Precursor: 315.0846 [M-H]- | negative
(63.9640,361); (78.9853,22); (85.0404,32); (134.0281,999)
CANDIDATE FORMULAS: C9H17FN2O9 (+0.2 ppm), C13H20N2O3S2 (+1.1 ppm), C12H15F2N4O2P (+5.7 ppm), C11H17FN6S2 (-6.8 ppm), C11H19F2O6P (+9.9 ppm); 65 CHNOPSFCl formulas within 10 ppm
FORMULA: C13H20N2O3S2
RDBE: 5
SMILES: Cc1ccc(CC(C)NC(=O)N2CCS(=O)(=O)CC2)s1
INSTRUMENT: Bruker timsTOF Pro 2
COLLISION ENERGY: 40 eV
CCS: 172.4
